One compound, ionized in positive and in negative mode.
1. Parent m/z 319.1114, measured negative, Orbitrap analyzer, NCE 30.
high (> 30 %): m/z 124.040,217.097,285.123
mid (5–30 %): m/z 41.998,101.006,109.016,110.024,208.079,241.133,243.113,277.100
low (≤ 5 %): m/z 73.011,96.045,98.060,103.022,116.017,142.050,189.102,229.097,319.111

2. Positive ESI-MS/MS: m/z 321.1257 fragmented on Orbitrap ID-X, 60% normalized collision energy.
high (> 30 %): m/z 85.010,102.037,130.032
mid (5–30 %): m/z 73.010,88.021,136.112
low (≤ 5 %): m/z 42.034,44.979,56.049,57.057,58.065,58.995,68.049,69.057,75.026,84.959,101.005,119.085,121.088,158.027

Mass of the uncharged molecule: 320.1187 from 319.1114 as [M-H]-; 320.1184 from 321.1257 as [M+H]+.
1. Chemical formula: C16H20N2O3S
2. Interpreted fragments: from the [M-H]- precursor, 285.123 C16H17N2O3-; 277.100 C14H17N2O2S-; 217.097 C12H13N2O2-; 124.040 C6H6NO2-; 110.024 C5H4NO2-
3. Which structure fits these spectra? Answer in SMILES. Cc1cc(C)c(NC(=O)CN2C(=O)CSC(C)C2=O)c(C)c1
